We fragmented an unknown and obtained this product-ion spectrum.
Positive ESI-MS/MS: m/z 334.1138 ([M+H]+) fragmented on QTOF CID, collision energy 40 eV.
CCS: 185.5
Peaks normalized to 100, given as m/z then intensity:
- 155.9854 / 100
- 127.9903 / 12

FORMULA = C14H18ClF2N3O2
SMILES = CC(C)Oc1ncc(C(=O)N2CCNCC2C(F)F)cc1Cl
